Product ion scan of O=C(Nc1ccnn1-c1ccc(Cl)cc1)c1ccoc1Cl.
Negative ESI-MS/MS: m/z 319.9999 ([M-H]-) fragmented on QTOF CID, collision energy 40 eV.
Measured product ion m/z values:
240.0333 100 C13H7ClN3-
218.0138 7 C10H5ClN3O-
214.0188 2
204.0573 5 C13H6N3-
175.0067 19 C9H4ClN2-
151.0063 6
100.9802 60 C4H2ClO-
65.0148 2 C3HN2-
65.0031 15 C4HO-
CCS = 166.8
